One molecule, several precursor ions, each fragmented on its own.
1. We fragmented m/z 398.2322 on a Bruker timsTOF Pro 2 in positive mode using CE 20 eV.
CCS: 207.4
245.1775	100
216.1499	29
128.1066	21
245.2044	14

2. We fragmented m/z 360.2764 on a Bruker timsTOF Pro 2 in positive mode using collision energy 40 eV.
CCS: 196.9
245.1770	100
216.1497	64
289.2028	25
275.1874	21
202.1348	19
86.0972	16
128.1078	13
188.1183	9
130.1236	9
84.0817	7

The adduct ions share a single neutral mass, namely 359.2690 from 398.2322 as [M+K]+, 359.2691 from 360.2764 as [M+H]+.
From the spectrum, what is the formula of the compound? C20H33N5O. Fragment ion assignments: from the [M+H]+ precursor, 289.2028 C16H25N4O+; 275.1874 C15H23N4O+; 245.1770 C14H21N4+; 216.1497 C13H18N3+; 202.1348 C12H16N3+. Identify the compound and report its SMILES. CN(CC(O)CN1CCC(c2nccc(N3CCCC3)n2)CC1)C1CC1. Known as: 1-[cyclopropyl(methyl)amino]-3-{4-[4-(pyrrolidin-1-yl)pyrimidin-2-yl]piperidin-1-yl}propan-2-ol.
